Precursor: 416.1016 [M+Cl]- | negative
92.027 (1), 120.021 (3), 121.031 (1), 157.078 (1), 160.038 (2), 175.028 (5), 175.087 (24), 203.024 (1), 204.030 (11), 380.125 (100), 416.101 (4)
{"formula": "C20H19N3O5", "fragments": "380.125 C20H18N3O5-; 204.030 C10H6NO4-; 175.087 C10H11N2O-", "smiles": "O=C(CNC(=O)c1ccc2c(c1)OCO2)Nc1cccc(N2CCCC2=O)c1", "name": "2-[(1,3-dioxaindan-5-yl)formamido]-N-[3-(2-oxopyrrolidin-1-yl)phenyl]acetamide", "instrument": "Bruker timsTOF Pro 2", "collision_energy": "20/40/60 eV combined", "ccs": "257.7"}
